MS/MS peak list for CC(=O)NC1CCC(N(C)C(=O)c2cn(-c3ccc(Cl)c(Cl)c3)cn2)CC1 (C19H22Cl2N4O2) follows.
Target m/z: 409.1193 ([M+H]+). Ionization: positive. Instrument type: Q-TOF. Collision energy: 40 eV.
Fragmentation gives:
- high: 140.1078 [C8H14NO+], 238.9779 [C10H5Cl2N2O+]
- mid: 81.0701 [C6H9+], 98.0968 [C6H12N+], 252.0094 [C11H8Cl2N3+], 270.0200 [C11H10Cl2N3O+]
- low: 79.0544 [C6H7+], 256.9883
Collision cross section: 194.0
